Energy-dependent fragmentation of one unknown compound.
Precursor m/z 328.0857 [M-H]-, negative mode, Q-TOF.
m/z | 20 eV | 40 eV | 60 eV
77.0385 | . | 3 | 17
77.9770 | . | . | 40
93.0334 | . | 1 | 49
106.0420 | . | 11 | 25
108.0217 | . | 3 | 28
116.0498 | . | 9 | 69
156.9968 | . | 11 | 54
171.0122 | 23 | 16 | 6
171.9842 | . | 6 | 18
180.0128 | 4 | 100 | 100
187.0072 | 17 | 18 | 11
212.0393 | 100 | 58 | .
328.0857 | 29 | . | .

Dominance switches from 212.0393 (C9H10NO3S-) to 180.0128 (C8H6NO2S-) across the collision energy range.
FRAGMENTS: 212.0393 C9H10NO3S-; 187.0072 C7H7O4S-; 180.0128 C8H6NO2S-; 171.0122 C7H7O3S-; 156.9968 C6H5O3S-; 108.0217 C6H4O2-; 106.0420 C7H6O-; 93.0334 C6H5O-
FORMULA: C14H19NO6S
SMILES: COc1ccccc1S(=O)(=O)N1CC(C)(C)OCC1C(=O)O
